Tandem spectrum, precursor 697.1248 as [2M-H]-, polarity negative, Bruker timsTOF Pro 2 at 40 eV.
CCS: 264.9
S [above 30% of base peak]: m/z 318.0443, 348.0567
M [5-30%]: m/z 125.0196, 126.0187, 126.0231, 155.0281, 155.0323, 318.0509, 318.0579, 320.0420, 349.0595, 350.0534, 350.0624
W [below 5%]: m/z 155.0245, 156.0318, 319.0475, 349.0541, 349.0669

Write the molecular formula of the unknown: C16H16ClN3O2S
Predicted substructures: urea, benzene ring, thiazole, aryl chloride
Top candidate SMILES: C1COCc2sc(NC(=O)NC3(c4cccc(Cl)c4)CC3)nc21
